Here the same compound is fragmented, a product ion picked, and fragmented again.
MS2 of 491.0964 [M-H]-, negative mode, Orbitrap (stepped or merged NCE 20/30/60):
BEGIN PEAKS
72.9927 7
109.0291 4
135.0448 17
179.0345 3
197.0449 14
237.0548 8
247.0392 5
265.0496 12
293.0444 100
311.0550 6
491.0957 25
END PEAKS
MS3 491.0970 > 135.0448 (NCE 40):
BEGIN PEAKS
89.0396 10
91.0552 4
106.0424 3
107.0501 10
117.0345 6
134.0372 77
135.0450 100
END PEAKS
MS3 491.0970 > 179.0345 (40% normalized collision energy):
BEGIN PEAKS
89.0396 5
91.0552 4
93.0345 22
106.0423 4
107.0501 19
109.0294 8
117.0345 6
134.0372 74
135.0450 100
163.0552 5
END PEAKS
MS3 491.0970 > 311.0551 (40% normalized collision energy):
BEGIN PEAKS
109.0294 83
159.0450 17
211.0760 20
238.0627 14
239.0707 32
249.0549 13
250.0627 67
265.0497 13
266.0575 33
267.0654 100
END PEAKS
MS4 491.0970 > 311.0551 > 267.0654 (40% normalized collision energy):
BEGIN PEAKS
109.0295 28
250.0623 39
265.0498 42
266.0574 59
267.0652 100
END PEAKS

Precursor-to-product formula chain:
C26H19O10- -(C18H12O8)-> C8H7O2-
C26H19O10- -(C17H12O6)-> C9H7O4-
C26H19O10- -(C9H8O4)-> C17H11O6- -(CO2)-> C16H11O4-
FORMULA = C26H20O10
NP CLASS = Shikimates and Phenylpropanoids > Lignans
NAME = Salvianolic acid C
SMILES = O=C(C=Cc1ccc(O)c2oc(-c3ccc(O)c(O)c3)cc12)OC(Cc1ccc(O)c(O)c1)C(=O)O
MAIN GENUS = Salvia
